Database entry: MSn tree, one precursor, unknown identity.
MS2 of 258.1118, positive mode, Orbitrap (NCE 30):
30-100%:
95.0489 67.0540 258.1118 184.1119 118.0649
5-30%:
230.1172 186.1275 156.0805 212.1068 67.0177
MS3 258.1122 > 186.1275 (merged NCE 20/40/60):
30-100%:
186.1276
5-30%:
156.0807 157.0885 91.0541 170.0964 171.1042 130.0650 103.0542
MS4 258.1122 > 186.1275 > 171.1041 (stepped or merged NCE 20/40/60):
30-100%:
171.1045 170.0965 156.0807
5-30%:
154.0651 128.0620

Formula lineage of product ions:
C15H16NO3+ -(C2O3)-> C13H16N+ -(CH3)-> C12H13N+
State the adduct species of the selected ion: [M+H]+. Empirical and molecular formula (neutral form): C15H15NO3. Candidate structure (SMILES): O=C(O)C1CN(C(=O)C2CC23CC3)c2ccccc21. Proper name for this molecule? 1-{spiro[2.2]pentane-1-carbonyl}-2,3-dihydro-1H-indole-3-carboxylic acid.
